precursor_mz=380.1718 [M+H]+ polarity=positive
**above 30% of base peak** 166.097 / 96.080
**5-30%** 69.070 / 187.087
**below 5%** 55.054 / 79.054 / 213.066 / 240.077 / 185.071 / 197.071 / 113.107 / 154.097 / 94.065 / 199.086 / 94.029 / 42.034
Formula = C20H21N5O3
Fragments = 213.066 C12H9N2O2+; 187.087 C11H11N2O+; 166.097 C8H12N3O+; 79.054 C6H7+; 69.070 C5H9+; 55.054 C4H7+
Smiles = O=C(Cn1nc2n(c1=O)CCCCC2)Nc1cnccc1Oc1ccccc1
Instrument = Orbitrap ID-X
Collision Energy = NCE 60%
